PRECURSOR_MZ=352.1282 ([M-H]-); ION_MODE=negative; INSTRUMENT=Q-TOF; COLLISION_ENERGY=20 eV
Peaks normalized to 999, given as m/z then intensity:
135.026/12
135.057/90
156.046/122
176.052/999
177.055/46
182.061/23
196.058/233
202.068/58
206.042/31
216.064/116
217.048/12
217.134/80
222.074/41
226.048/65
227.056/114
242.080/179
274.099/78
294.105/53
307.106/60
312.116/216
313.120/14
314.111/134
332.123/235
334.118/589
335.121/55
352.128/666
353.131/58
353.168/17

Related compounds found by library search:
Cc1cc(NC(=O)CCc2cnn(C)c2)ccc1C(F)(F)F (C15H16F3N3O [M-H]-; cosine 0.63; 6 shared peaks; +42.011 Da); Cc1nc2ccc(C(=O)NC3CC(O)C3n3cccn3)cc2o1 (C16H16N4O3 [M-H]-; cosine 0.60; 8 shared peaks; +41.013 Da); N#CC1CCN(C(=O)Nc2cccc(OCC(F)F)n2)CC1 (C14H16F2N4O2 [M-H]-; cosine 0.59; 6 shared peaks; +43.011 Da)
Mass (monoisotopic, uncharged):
353.1351
MolecularFormula:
C17H18F3N3O2
List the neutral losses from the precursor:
H2O (water) to 334.118; FH (hydrogen fluoride) to 332.123
Inferred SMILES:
O=C(NC1CC(O)C1n1cccn1)c1ccccc1CCC(F)(F)F
Identify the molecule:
N-[(1S,2R,3R)-3-hydroxy-2-(1H-pyrazol-1-yl)cyclobutyl]-2-(3,3,3-trifluoropropyl)benzamide
